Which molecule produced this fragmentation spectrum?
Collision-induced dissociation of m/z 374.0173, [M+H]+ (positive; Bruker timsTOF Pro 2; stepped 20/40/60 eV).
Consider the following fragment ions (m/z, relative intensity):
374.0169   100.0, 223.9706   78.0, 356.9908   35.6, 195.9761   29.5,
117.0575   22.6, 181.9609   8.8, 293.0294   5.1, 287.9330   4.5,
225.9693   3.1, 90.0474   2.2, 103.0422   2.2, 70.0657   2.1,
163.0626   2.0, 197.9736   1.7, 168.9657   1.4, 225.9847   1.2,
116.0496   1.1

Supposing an [M+H]+ ion, M works out to 374.0173 - 1.0073 = 373.0100 Da.
Allowing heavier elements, C13H16BrN3O3S fits at +1.2 ppm (RDBE 7).
Fragment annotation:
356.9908 C13H14BrN2O3S+, loss of ammonia (H3N)
287.9330 C9H7BrNO3S+, loss of C4H10N2
223.9706 C9H7BrNO+, loss of C4H10N2O2S
195.9761 C8H7BrN+, loss of C5H10N2O3S
181.9609 C7H5BrN+, loss of C6H12N2O3S
117.0575 C8H7N+, loss of C5H10BrN2O3S
Structural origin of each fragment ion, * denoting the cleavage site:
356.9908 *C1CCN(S(=O)(=O)c2cc3c(cc2Br)CCC(=O)N3)C1
287.9330 *S(=O)(=O)c1cc2c(cc1Br)CCC(=O)N2
223.9706 *c1cc2c(cc1Br)CCC(=O)N2
Answer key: 7-{[(3R)-3-aminopyrrolidin-1-yl]sulfonyl}-6-bromo-1,2,3,4-tetrahydroquinolin-2-one (C13H16BrN3O3S); SMILES NC1CCN(S(=O)(=O)c2cc3c(cc2Br)CCC(=O)N3)C1
